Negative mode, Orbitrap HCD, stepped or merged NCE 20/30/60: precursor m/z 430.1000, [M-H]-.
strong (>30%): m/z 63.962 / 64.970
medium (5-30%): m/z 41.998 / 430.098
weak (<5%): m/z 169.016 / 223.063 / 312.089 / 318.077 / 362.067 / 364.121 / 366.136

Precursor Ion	C21H21ClN3O3S-
Fragments	366.136 C21H21ClN3O-, 41.998 CNO-
Formula	C21H22ClN3O3S
Groups	amide, aniline nitrogen, sulfonamide, benzene ring, indole, aryl chloride
Smiles	c1cccc2[nH]cc(CCNC(=O)c3ccc(Cl)c(N4CCCCS4(=O)=O)c3)c12
